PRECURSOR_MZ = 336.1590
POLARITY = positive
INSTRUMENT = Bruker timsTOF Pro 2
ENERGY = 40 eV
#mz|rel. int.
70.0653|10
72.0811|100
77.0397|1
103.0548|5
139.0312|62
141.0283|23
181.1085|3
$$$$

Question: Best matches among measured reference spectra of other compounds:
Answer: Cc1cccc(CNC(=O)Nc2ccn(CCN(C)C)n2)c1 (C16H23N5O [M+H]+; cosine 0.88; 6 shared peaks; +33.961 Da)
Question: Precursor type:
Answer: [M+H]+
Question: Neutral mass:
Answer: 335.1513
Question: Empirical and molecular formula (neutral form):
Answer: C16H22ClN5O
Question: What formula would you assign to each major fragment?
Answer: 139.0312 C8H8Cl+, 103.0548 C8H7+, 72.0811 C4H10N+, 70.0653 C4H8N+
Question: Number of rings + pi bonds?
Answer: 8
Question: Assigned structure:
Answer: Cc1cc(CNC(=O)Nc2ccn(CCN(C)C)n2)ccc1Cl
